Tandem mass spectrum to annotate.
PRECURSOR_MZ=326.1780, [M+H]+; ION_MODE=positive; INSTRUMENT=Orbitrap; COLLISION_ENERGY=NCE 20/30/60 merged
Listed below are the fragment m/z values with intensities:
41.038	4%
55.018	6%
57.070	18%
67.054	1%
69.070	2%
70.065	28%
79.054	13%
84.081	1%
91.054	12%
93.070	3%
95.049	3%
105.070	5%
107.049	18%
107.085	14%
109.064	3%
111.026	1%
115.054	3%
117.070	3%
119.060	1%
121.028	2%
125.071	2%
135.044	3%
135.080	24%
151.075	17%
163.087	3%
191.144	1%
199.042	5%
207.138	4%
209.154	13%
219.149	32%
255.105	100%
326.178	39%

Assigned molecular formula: C17H27NO3S
Structural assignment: CCCCOc1ccc(S(=O)(=O)N2CCCC2)cc1C(C)C
